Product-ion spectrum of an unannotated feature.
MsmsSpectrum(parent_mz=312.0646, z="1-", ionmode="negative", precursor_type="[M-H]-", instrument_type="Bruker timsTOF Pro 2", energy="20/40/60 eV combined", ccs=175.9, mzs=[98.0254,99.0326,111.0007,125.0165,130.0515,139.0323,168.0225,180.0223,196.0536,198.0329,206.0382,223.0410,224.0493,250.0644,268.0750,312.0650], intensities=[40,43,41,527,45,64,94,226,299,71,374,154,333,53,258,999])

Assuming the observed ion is [M-H]-, M is 312.0646 + 1.0073 = 313.0719 Da.
Taking C14H16ClNO5 from the 60 candidates at 10 ppm (+0.6 ppm error, RDBE 7).
What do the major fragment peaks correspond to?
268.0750 C13H15ClNO3-, loss of carbon dioxide (CO2)
224.0493 C11H11ClNO2-, loss of C3H4O3
206.0382 C11H9ClNO-, loss of C3H6O4
198.0329 C9H9ClNO2-, loss of C5H6O3
196.0536 C10H11ClNO-, loss of C4H4O4
180.0223 C9H7ClNO-, loss of C5H8O4
168.0225 C8H7ClNO-, loss of C6H8O4
139.0323 C8H8Cl-, loss of C6H7NO5
125.0165 C7H6Cl-, loss of C7H9NO5
Substructure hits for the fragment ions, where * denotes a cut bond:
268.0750 *CN(Cc1ccc(Cl)cc1)C(=O)C1COCCO1
198.0329 *N(CC(=O)O)Cc1ccc(Cl)cc1
168.0225 *C(=O)N(*)Cc1ccc(Cl)cc1
125.0165 *Cc1ccc(Cl)cc1
Formula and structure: C14H16ClNO5; O=C(O)CN(Cc1ccc(Cl)cc1)C(=O)C1COCCO1
